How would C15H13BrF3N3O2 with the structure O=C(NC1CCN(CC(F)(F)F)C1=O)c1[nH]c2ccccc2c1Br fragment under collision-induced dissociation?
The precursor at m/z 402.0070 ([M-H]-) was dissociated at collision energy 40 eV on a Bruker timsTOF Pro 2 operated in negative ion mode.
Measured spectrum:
ms2 = [(402.007, 30), (207.038, 34), (193.961, 1000), (187.032, 45), (110.022, 60), (78.920, 251)]
CCS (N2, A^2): 181.6
